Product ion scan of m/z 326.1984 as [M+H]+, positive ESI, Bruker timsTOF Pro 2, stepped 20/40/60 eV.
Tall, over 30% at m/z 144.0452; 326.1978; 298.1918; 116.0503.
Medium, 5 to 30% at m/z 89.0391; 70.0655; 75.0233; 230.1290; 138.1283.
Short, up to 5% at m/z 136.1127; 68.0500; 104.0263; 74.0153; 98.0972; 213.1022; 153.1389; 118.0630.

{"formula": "C18H23N5O", "smiles": "C1CC(NC(=O)c2cccc(-n3ccnn3)c2)CN1C1CCCC1"}
